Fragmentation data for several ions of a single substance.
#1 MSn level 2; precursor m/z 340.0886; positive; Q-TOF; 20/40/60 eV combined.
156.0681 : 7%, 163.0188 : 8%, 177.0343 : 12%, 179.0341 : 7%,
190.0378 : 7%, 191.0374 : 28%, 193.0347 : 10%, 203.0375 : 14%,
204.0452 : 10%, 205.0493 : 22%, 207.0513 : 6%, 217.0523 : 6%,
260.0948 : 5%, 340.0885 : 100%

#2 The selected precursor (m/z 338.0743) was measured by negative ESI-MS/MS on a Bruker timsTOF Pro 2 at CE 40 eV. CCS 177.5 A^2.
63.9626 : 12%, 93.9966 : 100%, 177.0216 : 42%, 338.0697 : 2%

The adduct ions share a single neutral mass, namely 339.0813 from 340.0886 as [M+H]+, 339.0816 from 338.0743 as [M-H]-.
1. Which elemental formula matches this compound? C15H18ClN3O2S
2. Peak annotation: from the [M+H]+ precursor, 260.0948 C14H15ClN3+, 217.0523 C12H10ClN2+, 203.0375 C11H8ClN2+, 191.0374 C10H8ClN2+, 156.0681 C10H8N2+
3. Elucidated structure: c1c(Cl)ccc2c(N3CCCC(NS(C)(=O)=O)C3)ccnc12
